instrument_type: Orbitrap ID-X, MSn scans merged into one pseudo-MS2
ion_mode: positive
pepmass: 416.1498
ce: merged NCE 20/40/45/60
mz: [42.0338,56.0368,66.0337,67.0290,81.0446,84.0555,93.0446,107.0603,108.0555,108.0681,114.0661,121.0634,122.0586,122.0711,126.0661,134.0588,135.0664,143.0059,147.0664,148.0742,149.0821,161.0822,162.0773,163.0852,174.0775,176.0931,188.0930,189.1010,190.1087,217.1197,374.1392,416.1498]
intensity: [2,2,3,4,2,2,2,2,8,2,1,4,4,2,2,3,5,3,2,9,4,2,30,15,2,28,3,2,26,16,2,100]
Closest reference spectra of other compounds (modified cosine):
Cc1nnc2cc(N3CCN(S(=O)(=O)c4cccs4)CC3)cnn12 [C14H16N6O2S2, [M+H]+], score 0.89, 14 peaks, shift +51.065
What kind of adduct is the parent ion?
[M+H]+
Q: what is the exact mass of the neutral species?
415.1427
Candidate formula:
C18H21N7O3S
Degree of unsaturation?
12
Identify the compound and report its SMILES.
C(C)(=O)Nc1ccc(S(=O)(=O)N2CCN(c3cnn4c(C)nnc4c3)CC2)cc1
What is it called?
N-{4-[(4-{3-METHYL-[1,2,4]TRIAZOLO[4,3-B]PYRIDAZIN-7-YL}PIPERAZIN-1-YL)SULFONYL]PHENYL}ACETAMIDE
